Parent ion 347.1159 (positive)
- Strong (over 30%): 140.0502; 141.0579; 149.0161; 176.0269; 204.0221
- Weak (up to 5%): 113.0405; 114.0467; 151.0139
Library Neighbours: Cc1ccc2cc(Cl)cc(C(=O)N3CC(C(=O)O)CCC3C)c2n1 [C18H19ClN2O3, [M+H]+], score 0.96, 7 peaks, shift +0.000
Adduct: [M+H]+
Candidate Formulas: C18H19ClN2O3 (+0.6 ppm), C13H22ClF3N2OS (-2.1 ppm), C19H22O2S2 (+7.2 ppm); 89 CHNOPSFCl formulas within 10 ppm
Formula: C18H19ClN2O3
Smiles: C1CN(C(=O)c2cc(Cl)cc3ccc(C)nc23)CCC1CC(=O)O
Name: 2-[1-(6-chloro-2-methylquinoline-8-carbonyl)piperidin-4-yl]acetic acid
Instrument: Bruker timsTOF Pro 2
Collision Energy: 60 eV
Ccs: 181.2
